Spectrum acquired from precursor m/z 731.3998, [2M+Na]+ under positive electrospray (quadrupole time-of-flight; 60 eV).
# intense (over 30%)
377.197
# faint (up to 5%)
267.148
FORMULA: C20H26N4O2
NAME: N-cyclohexyl-4-{[(5-cyclopropyl-1,3,4-oxadiazol-2-yl)methyl]amino}-3-methylbenzamide
SMILES: Cc1cc(C(=O)NC2CCCCC2)ccc1NCc1nnc(C2CC2)o1
